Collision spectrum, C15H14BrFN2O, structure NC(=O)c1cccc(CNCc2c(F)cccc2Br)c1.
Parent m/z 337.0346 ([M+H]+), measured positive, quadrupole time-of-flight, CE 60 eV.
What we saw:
strong (>30%): 77.0396 79.0552 106.0661 107.0303 [C7H4F+] 108.0380 [C7H5F+] 134.0612 [C8H8NO+] 186.9561 [C7H5BrF+]
medium (5-30%): 78.0348 89.0398 92.0500 [C6H6N+] 105.0580 116.0505
